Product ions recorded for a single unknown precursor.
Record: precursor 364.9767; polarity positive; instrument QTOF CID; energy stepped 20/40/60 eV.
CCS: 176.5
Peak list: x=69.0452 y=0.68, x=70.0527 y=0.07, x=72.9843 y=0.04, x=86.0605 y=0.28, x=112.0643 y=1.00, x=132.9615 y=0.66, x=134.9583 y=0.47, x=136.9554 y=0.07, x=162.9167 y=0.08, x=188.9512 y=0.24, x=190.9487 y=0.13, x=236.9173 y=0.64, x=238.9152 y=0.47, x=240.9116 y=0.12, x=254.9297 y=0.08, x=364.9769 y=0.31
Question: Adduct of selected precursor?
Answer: [M+H]+
Question: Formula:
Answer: C12H10Cl2N2O5S
Question: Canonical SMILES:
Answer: c1c(C(=O)O)cc(S(=O)(=O)Nc2c(C)noc2C)c(Cl)c1Cl
Question: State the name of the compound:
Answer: 3,4-dichloro-5-[(3,5-dimethyl-1,2-oxazol-4-yl)sulfamoyl]benzoic acid
